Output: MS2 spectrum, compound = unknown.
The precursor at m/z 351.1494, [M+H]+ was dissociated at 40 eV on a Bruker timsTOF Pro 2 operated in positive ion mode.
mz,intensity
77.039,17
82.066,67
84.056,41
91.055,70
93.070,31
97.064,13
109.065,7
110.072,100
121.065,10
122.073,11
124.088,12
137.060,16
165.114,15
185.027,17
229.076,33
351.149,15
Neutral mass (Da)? 350.1413. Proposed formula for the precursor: C16H23N4O3S+. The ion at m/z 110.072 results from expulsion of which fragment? C11H15NO3S. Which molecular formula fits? C16H22N4O3S. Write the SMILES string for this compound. COc1ccc(C)cc1S(=O)(=O)N1CCC(c2nncn2C)CC1.
